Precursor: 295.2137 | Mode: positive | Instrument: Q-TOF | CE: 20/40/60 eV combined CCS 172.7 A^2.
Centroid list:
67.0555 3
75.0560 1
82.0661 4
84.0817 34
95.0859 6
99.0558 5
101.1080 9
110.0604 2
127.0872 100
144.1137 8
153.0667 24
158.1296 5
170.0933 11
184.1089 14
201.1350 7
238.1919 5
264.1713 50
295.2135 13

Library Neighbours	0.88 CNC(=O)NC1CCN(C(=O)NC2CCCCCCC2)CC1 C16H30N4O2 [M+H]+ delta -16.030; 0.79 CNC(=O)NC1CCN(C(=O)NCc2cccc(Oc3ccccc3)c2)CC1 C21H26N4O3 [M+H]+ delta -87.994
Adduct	[M+H]+
Candidate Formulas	C12H27FN4O3 (-1.0 ppm), C15H26N4O2 (+2.9 ppm), C14H30O6 (+7.4 ppm), C8H23FN10O (+8.1 ppm), C12H30N4O2S (-8.6 ppm); 10 CHNOPSFCl formulas within 10 ppm
Formula	C15H26N4O2
Smiles	CNC(=O)NC1CCN(C(=O)NCC2=CCCCC2)CC1
